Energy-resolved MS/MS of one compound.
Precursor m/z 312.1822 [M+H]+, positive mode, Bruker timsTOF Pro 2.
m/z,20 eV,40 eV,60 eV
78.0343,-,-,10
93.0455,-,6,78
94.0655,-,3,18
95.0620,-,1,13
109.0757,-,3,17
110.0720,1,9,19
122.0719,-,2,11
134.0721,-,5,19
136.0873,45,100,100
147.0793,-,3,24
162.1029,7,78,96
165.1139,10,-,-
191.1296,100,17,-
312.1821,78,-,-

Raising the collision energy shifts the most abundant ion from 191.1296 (C10H15N4+) to 136.0873 (C7H10N3+).
Interpreted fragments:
191.1296 C10H15N4+, 165.1139 C8H13N4+, 162.1029 C9H12N3+, 136.0873 C7H10N3+, 134.0721 C7H8N3+, 122.0719 C6H8N3+, 110.0720 C5H8N3+, 109.0757 C6H9N2+
Identify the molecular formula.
C17H21N5O
Putative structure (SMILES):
Cc1ccnc(N2CCN(CC(=O)Nc3ccccc3)CC2)n1
